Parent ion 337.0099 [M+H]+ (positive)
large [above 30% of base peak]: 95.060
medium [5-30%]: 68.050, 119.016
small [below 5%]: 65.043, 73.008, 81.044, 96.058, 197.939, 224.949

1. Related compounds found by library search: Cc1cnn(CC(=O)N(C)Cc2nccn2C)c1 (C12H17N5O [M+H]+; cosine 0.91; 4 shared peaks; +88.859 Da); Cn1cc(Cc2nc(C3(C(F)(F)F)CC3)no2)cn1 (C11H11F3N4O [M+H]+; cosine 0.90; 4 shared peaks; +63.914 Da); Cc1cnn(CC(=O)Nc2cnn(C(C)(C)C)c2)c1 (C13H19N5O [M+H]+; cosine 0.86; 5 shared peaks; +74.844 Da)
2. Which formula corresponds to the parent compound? C13H10BrFN4O
3. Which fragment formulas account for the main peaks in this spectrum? 95.060 C5H7N2+
4. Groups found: benzene ring; pyrazole; pyrimidine; aryl fluoride; aryl bromide
5. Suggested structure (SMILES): c12ncn(Cc3cnn(C)c3)c(=O)c1cc(Br)cc2F
6. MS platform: Bruker timsTOF Pro 2
7. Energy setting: 60 eV
8. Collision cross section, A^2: 174.2
